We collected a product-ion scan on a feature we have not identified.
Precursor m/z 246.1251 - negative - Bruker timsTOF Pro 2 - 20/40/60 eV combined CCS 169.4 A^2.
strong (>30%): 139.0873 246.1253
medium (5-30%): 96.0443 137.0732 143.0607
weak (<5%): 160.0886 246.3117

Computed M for [M-H]-: 246.1251 + 1.0073 = 247.1324
Note: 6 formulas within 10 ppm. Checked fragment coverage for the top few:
C13H17N3O2 +1.2 ppm, 100%
C10H18FN3O3 -3.4 ppm, 92%
C8H18ClN7 +4.7 ppm, 94%
Since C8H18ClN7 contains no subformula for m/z 143.0607, and C13H17N3O2 yields C9H7N2-, the latter is preferred.
The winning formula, C13H17N3O2, shows a +1.2 ppm deviation and RDBE 7.
Annotated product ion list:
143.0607 C9H7N2-, loss of C4H9NO2
139.0873 C7H11N2O-, loss of C6H5NO
137.0732 C7H9N2O-, loss of C6H7NO
96.0443 C5H6NO-, loss of C8H10N2O
Proposed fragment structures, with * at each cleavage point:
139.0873 *NC(=O)C12CCC1CNC2
137.0732 *NC(=O)C12CCC1CNC2
96.0443 *c1ccc[nH]c1=O
The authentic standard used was rac-(1R,5R)-N-[(2-oxo-1,2-dihydropyridin-3-yl)methyl]-3-azabicyclo[3.2.0]heptane-1-carboxamide, C13H17N3O2, SMILES O=C(NCc1ccc[nH]c1=O)C12CCC1CNC2.
